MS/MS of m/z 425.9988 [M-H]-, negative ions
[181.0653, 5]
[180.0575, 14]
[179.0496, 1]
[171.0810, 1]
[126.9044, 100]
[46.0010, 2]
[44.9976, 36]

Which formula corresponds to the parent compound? C20H14INO2
Determine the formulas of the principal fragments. 181.0653 C13H9O-; 180.0575 C13H8O-; 126.9044 I-
Do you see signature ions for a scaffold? 126.9044 = iodide
Molecular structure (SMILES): O=C1c2ccccc2C(O)(c2ccccc2)N1c1ccc(I)cc1
MS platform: Orbitrap ID-X
Which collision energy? NCE 60
